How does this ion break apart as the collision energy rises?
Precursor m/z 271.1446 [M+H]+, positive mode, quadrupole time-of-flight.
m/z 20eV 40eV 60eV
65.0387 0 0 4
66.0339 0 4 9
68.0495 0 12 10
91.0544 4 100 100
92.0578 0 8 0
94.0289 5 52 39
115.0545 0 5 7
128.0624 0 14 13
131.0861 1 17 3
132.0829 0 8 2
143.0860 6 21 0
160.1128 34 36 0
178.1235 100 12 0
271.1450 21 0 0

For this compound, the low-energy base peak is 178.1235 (C11H16NO+) and the high-energy base peak is 91.0544 (C7H7+).
{"fragments": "178.1235 C11H16NO+, 160.1128 C11H14N+, 143.0860 C11H11+, 131.0861 C10H11+, 128.0624 C10H8+, 94.0289 C5H4NO+, 91.0544 C7H7+, 68.0495 C4H6N+", "formula": "C16H18N2O2", "smiles": "O=C(c1ccc[nH]1)N1CCC(CO)(c2ccccc2)C1"}
